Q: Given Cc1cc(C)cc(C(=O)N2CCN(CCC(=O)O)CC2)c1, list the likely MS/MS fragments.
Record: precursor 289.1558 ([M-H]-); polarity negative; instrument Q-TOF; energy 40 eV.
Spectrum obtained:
high [> 30 %] at m/z 160.0772 [C10H10NO-].
mid [5–30 %] at m/z 105.0706 [C8H9-]	111.0560 [C5H7N2O-]	147.0806 [C10H11O-]	162.0927 [C10H12NO-]	172.0769 [C11H10NO-].
low [≤ 5 %] at m/z 133.0620	148.0747 [C9H10NO-]	162.0982	186.1002 [C8H14N2O3-]	191.1185 [C11H15N2O-]	215.1186 [C13H15N2O-].
Collision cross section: 180.2
